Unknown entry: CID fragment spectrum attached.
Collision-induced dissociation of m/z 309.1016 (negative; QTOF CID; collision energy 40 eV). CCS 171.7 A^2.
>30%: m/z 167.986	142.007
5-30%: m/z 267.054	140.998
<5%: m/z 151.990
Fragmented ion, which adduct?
[M-H]-
Proposed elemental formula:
C15H19ClN2O3
Give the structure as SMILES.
c1(NC(=O)C2CCCC(=O)N2)cccc(Cl)c1OC(C)C
